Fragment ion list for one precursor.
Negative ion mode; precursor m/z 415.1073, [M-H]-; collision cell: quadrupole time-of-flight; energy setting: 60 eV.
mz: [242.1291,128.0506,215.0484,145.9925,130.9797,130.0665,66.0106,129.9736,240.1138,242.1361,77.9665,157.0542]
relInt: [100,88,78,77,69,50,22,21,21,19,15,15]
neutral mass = 416.1154
precursor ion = C19H19N4O5S-
fragments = 242.1291 C14H16N3O-; 215.0484 C8H11N2O3S-; 145.9925 C4H4NO3S-; 130.9797 C4H3O3S-; 128.0506 C9H6N-
formula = C19H20N4O5S
rdbe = 12
groups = amide, sulfonamide, benzene ring, indole, piperazine, furan
smiles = NC(=O)c1ccc(S(=O)(=O)N2CCN(C(=O)Cc3c[nH]c4ccccc34)CC2)o1
